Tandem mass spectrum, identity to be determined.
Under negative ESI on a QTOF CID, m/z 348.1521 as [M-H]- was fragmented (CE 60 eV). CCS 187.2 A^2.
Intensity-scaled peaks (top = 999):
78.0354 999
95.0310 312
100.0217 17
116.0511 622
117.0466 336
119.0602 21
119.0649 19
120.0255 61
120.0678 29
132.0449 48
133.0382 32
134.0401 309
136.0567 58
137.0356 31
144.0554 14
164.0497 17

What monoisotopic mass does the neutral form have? 349.1590. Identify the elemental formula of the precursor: C21H19FN3O-. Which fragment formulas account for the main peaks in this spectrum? 136.0567 C8H7FN-, 134.0401 C8H5FN-, 116.0511 C8H6N-, 95.0310 C6H4F-, 78.0354 C5H4N-. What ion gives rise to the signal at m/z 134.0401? C8H5FN-. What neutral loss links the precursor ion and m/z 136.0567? C13H12N2O. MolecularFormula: C21H20FN3O. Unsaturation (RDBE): 13. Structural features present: urea; benzene ring; pyridine; aryl fluoride. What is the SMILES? N(C(=O)N(C)C(c1ccc(F)cc1)c1cccnc1)c1ccccc1C.
